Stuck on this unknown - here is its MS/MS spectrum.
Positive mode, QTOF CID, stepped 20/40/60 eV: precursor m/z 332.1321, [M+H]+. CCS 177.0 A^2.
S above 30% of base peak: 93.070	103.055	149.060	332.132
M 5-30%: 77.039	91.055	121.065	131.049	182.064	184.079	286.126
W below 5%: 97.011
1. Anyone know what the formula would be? C18H21NO3S
2. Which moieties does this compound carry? carboxylic acid, alcohol, tertiary amine, benzene ring, pyrrolidine, thiophene
3. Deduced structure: Cc1ccccc1C(C(=O)O)N1CC(CO)C(c2ccsc2)C1
4. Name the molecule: 2-[(3S,4R)-3-(hydroxymethyl)-4-(thiophen-3-yl)pyrrolidin-1-yl]-2-(2-methylphenyl)acetic acid
